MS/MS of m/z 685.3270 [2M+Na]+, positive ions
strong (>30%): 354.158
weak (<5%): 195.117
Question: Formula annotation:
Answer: C21H21N3O
Question: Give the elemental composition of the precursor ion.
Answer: C42H42N6NaO2+
Question: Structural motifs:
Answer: amide, benzene ring
Question: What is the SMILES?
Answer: n1cc(C)ncc1C(=O)NC(c1ccccc1)c1ccc(C)c(C)c1
Question: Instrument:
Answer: Bruker timsTOF Pro 2
Question: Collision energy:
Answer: stepped 20/40/60 eV
Question: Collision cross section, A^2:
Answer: 275.7
